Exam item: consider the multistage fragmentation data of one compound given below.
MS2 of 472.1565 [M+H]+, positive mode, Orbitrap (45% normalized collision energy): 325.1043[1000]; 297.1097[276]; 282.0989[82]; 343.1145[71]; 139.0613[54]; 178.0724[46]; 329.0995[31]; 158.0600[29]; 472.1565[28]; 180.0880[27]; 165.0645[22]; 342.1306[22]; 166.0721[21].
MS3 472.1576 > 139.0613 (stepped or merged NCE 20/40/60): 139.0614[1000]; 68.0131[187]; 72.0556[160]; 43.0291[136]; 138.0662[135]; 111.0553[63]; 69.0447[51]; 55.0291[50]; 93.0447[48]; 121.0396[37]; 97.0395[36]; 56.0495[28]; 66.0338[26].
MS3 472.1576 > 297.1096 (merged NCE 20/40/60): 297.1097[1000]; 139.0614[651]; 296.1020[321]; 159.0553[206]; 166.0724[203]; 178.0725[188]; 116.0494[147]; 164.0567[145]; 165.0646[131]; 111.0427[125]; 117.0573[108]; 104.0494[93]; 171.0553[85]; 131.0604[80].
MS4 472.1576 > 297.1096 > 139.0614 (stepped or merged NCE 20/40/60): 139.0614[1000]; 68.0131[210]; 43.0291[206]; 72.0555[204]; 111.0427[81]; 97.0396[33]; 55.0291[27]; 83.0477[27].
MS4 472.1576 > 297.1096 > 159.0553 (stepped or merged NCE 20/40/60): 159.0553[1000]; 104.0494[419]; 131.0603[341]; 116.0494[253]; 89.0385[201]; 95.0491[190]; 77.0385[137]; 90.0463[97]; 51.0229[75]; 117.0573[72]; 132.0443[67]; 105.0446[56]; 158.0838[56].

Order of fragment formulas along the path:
C20H22N7O7+ -(C15H15N3O6)-> C5H7N4O+
C20H22N7O7+ -(C6H9NO5)-> C14H13N6O2+ -(C9H6N2O)-> C5H7N4O+
C20H22N7O7+ -(C6H9NO5)-> C14H13N6O2+ -(C5H6N4O)-> C9H7N2O+
Formula	C20H21N7O7
Smiles	[nH]1c(N)nc(=O)c2c1NCC1CN(c3ccc(C(=O)NC(CCC(=O)O)C(=O)O)cc3)C(=O)N21
